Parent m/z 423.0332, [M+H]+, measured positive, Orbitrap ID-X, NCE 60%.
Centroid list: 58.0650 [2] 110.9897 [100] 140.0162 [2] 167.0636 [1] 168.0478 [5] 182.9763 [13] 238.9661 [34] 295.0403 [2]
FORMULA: C19H16Cl2N2O3S
SMILES: Clc1ccc(-c2ccc(C(=O)NCCCNC(=O)c3cccs3)o2)cc1Cl
